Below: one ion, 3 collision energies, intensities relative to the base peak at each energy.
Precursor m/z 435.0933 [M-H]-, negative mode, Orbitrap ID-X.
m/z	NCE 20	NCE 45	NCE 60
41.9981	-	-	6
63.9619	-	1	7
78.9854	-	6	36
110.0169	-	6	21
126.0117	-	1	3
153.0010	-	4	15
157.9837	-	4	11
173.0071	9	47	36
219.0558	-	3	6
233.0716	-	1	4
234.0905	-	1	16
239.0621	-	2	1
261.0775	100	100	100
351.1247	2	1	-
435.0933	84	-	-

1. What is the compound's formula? C22H17FN4O3S
2. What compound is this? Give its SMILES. CS(=O)(=O)c1ccc(F)c(C(=O)Nc2ccc(-c3nc(-c4ccccc4)n[nH]3)cc2)c1
